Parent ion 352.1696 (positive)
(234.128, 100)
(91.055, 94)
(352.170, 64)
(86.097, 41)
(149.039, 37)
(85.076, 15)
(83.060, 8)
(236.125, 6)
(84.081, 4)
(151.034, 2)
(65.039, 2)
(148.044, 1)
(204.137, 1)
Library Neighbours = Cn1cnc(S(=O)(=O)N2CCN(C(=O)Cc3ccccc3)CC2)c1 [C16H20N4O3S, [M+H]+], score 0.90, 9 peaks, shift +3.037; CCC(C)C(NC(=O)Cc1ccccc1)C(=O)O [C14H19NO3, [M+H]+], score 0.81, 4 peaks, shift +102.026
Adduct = [M+H]+
Candidate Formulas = C17H25N3O3S (+1.9 ppm), C18H18FN7 (+4.4 ppm), C13H27ClN5O2P (+9.2 ppm), C16H24F3NO4 (-9.7 ppm); 50 CHNOPSFCl formulas within 10 ppm
Formula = C17H25N3O3S
Fragments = 91.055 C7H7+, 86.097 C5H12N+, 85.076 C4H9N2+, 84.081 C5H10N+, 83.060 C4H7N2+
Groups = amide, sulfonamide, benzene ring, piperidine, piperazine
Smiles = N1(C(=O)Cc2ccccc2)CCN(S(=O)(=O)N2CCCCC2)CC1
Instrument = Bruker timsTOF Pro 2
Collision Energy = stepped 20/40/60 eV
Ccs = 180.4
